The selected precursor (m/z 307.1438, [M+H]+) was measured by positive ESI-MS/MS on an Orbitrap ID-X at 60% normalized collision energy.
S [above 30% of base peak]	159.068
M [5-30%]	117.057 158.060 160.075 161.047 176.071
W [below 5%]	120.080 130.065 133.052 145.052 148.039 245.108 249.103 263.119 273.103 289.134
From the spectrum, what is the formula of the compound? C19H18N2O2. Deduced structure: CCc1ccccc1NC(=O)c1ccnc2ccc(OC)cc12.
